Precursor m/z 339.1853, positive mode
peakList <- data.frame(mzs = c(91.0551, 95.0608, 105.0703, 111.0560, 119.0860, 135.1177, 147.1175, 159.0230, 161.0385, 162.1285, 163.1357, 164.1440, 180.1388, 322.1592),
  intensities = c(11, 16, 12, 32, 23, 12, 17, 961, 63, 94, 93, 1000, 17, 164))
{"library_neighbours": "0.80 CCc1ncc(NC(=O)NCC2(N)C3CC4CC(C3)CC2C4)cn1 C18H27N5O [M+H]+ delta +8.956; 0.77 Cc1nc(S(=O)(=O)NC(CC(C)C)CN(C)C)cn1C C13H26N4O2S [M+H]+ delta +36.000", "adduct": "[M+H]+", "neutral_mass": "338.1776", "formula": "C16H26N4O2S", "precursor_ion": "C16H27N4O2S+", "fragments": "322.1592 C16H24N3O2S+, 164.1440 C11H18N+, 162.1285 C11H16N+", "smiles": "Cc1n[nH]c(C)c1S(=O)(=O)NCC1(N)C2CC3CC(C2)CC1C3", "name": "N-[(2-aminoadamantan-2-yl)methyl]-3,5-dimethyl-1H-pyrazole-4-sulfonamide", "instrument": "Bruker timsTOF Pro 2", "collision_energy": "40 eV", "ccs": "181.3"}
